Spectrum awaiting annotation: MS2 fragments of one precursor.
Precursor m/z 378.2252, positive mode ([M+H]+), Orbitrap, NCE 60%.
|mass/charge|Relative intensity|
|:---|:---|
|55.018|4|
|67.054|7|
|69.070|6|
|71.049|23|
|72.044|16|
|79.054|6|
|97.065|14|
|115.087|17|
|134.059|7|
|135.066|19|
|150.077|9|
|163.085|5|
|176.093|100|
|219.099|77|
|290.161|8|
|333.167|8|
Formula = C17H27N7O3
Smiles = c12ncnc(N(C)CCNC(=O)N(C)C)c1ncn2CC(O)C1CCCO1
